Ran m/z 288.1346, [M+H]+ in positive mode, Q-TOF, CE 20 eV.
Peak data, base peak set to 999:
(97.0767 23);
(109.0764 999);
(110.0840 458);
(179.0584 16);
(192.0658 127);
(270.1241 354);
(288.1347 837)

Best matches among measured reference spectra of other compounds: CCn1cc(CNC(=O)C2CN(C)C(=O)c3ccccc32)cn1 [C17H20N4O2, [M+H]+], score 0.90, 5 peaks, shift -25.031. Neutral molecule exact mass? 287.1270. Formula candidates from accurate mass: C15H17N3O3 (+1.2 ppm), C13H19F2N3S (+1.9 ppm), C8H22FN5OS2 (+8.2 ppm), C10H23FNO5P (-8.6 ppm); 29 CHNOPSFCl formulas within 10 ppm. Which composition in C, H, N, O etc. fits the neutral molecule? C15H17N3O3. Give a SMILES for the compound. c1ccc(C(=O)O)c2c1N(Cc1cc(C)nn1C)CCO2. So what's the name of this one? 4-[(1,3-dimethyl-1H-pyrazol-5-yl)methyl]-3,4-dihydro-2H-1,4-benzoxazine-8-carboxylic acid.
